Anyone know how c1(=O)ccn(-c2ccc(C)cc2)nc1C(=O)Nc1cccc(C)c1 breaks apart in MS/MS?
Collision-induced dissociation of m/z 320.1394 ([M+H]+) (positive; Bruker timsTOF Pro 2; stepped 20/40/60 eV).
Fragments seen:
91.0549 188 C7H7+
130.0660 211
142.0535 668 C9H6N2+
185.0720 752 C11H9N2O+
213.0669 391 C12H9N2O2+
302.1300 755 C19H16N3O+
320.1404 999 C19H18N3O2+
CCS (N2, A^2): 180.8
